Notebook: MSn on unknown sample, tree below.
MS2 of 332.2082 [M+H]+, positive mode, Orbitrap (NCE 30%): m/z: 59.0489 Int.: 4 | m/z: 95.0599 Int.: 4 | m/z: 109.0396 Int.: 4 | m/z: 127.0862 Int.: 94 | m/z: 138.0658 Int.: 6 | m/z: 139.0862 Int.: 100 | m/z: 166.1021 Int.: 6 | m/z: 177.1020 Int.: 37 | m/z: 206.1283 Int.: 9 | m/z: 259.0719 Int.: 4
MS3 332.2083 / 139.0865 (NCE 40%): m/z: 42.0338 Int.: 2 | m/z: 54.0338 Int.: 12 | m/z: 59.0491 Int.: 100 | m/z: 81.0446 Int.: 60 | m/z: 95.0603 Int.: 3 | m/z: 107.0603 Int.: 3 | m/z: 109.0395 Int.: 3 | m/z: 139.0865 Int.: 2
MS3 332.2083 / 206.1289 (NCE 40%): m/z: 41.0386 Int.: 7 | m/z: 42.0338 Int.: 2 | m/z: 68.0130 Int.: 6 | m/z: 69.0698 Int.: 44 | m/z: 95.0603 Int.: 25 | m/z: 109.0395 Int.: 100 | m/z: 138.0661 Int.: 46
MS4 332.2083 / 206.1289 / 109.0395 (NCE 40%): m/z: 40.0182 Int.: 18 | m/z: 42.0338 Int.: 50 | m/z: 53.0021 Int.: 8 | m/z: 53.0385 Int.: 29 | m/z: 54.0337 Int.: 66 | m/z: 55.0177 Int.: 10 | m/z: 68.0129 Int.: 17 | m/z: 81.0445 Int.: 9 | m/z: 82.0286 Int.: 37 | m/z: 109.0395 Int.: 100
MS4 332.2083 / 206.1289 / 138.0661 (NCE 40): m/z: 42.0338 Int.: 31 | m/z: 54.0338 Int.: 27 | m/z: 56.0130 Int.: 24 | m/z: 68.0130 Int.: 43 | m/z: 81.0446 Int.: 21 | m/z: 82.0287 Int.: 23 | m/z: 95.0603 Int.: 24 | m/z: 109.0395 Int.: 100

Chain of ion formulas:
C17H26N5O2+, minus C10H15N3O gives C7H11N2O+
C17H26N5O2+, minus C6H10N2O gives C11H16N3O+, minus C6H11N gives C5H5N2O+
C17H26N5O2+, minus C6H10N2O gives C11H16N3O+, minus C5H8 gives C6H8N3O+
1. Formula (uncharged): C17H25N5O2
2. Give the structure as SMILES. COCCn1cc(CNC(=O)c2cnn(C3CCCC3)c2C)cn1
